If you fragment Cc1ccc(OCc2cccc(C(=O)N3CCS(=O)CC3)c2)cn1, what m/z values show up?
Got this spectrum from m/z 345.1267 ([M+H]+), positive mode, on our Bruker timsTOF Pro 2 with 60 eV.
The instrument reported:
m/z = 65.039, 89.039, 90.046, 91.054, 118.041, 119.049, 131.049, 155.073
rel_int = 3.1, 20.7, 100.0, 40.3, 37.7, 16.4, 3.1, 2.4
Collision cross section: 172.3
